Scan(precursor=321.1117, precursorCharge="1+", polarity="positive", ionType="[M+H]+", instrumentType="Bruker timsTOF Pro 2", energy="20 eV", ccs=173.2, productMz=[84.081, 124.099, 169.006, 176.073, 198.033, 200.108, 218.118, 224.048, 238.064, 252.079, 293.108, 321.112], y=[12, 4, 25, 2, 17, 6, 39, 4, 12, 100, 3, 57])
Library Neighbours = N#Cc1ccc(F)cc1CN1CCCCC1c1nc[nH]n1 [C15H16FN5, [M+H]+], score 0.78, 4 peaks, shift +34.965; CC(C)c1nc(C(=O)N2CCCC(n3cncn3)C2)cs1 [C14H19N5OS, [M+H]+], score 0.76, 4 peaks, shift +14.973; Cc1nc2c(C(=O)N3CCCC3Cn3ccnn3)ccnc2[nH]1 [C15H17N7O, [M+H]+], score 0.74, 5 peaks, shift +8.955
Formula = C15H17ClN4O2
Diagnostic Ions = 84.081 = tetrahydropyridinium (piperidine type)
Groups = carboxylic acid; tertiary amine; benzene ring; piperidine; aryl chloride
Smiles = c1cc(CN2CCCC(n3ccnn3)C2)c(Cl)c(C(=O)O)c1
